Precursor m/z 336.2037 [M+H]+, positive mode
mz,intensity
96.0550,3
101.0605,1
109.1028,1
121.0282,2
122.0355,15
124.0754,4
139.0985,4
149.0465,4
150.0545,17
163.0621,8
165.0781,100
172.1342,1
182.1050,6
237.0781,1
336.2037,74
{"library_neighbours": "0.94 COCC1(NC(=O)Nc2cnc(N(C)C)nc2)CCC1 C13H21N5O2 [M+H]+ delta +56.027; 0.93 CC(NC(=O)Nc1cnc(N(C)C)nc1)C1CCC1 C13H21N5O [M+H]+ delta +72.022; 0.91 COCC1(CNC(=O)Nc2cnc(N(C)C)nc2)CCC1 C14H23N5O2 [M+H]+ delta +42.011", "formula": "C16H25N5O3", "precursor_ion": "C16H26N5O3+", "fragments": "165.0781 C7H9N4O+; 163.0621 C7H7N4O+; 122.0355 C5H4N3O+", "groups": "carboxylic acid; urea; pyrimidine", "smiles": "CC(NC(=O)Nc1cnc(N(C)C)nc1)C1CC(C(=O)O)C1(C)C", "instrument": "Bruker timsTOF Pro 2", "collision_energy": "stepped 20/40/60 eV", "ccs": "187.1"}
